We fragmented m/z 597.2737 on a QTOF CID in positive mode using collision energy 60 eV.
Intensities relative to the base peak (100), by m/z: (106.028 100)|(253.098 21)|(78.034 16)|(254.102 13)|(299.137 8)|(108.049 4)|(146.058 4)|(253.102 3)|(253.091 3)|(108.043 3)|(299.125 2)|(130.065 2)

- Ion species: [2M+H]+
- MolecularFormula: C17H18N2O3
- What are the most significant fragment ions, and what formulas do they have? 253.098 C15H13N2O2+; 106.028 C6H4NO+; 78.034 C5H4N+
- What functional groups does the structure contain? ester, amide, benzene ring, pyridine
- Canonical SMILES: CCOC(=O)c1ccccc1N(CC)C(=O)c1cccnc1
